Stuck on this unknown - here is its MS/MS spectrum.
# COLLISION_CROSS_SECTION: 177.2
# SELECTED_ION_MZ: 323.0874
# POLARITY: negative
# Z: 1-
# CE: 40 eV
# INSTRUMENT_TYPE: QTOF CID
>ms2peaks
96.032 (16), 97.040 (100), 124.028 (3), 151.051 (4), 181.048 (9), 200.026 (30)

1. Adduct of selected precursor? [M-H]-
2. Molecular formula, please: C15H17FN2O3S
3. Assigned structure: Cc1cc(NC(=O)C(C)S(=O)Cc2ccc(C)c(F)c2)on1
